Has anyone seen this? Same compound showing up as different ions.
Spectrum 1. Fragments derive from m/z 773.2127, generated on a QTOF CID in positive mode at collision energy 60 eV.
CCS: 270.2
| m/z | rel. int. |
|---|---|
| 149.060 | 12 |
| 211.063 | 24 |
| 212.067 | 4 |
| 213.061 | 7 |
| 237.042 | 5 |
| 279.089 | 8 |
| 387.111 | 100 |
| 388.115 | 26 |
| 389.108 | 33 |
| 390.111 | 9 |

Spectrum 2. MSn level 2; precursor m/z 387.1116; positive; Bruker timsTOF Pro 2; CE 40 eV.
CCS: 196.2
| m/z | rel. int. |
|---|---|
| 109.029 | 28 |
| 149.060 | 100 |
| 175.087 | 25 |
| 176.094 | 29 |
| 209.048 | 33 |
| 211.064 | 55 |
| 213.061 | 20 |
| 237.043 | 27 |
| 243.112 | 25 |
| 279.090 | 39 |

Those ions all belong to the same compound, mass 386.1027 from 773.2127 as [2M+H]+; 386.1043 from 387.1116 as [M+H]+.
FORMULA: C20H19ClN2O4
FRAGMENTS: from the [2M+H]+ precursor, 387.111 C20H20ClN2O4+; 279.089 C14H16ClN2O2+; 211.063 C10H12ClN2O+; 149.060 C9H9O2+
SMILES: CC1Oc2ccccc2OC1C(=O)Nc1ccc(N2CCCC2=O)c(Cl)c1
NAME: N-[3-chloro-4-(2-oxopyrrolidin-1-yl)phenyl]-3-methyl-2,3-dihydro-1,4-benzodioxine-2-carboxamide
